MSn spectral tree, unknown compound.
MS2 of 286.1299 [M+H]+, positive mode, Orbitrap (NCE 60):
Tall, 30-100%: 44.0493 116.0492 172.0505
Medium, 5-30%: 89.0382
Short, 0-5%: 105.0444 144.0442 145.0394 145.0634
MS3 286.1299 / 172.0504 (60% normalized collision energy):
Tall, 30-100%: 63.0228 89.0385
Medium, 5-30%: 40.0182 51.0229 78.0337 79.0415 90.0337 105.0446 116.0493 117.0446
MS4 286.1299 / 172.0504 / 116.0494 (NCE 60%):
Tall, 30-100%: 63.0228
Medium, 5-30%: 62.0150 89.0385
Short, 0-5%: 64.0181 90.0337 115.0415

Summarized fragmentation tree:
C14H16N5O2+, minus C5H10N2O gives C9H6N3O+, minus CN2O gives C8H6N+
Give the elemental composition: C14H15N5O2. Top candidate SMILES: C1CNC(=O)CN(C(=O)c2cn[nH]c2-c2ccncc2)C1.
